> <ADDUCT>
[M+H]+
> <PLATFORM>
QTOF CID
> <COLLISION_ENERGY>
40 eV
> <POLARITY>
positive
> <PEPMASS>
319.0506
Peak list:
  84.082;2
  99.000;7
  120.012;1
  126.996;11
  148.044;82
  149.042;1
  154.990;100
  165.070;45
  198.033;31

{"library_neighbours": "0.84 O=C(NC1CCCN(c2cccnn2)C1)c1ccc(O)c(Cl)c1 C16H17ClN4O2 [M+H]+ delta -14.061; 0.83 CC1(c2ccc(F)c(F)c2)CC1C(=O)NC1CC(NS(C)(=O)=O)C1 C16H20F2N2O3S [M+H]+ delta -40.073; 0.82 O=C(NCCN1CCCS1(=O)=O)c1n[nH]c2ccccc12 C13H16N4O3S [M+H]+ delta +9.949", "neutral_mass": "318.0441", "candidate_formulas": "C7H16Cl2N6O2S (+0.2 ppm), C12H15ClN2O4S (-2.5 ppm), C11H18ClF2O2PS (+3.6 ppm), C19H11O3P (-4.0 ppm), C8H17Cl2N4O3P (+5.6 ppm); 83 CHNOPSFCl formulas within 10 ppm", "formula": "C12H15ClN2O4S", "smiles": "O=C(NCCN1CCCS1(=O)=O)c1cc(Cl)ccc1O"}
